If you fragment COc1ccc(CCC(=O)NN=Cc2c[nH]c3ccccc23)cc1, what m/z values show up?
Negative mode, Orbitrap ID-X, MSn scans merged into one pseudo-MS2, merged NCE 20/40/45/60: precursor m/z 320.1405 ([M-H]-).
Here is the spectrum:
- S [30-100%]: 141.046 [C9H5N2-], 143.061 [C9H7N2-], 320.140 [C19H18N3O2-]
- M [5-30%]: 65.014 [C3HN2-], 116.051 [C8H6N-], 158.072 [C9H8N3-]
- W [0-5%]: 41.998 [CNO-], 64.007 [C3N2-]
